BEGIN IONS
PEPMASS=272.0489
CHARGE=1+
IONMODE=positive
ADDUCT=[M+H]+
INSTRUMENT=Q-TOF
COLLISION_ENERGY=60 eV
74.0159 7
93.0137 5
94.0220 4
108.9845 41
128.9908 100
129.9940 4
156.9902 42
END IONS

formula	C12H11ClFNO3
smiles	O=C(O)C1CCCN1C(=O)c1ccc(F)cc1Cl
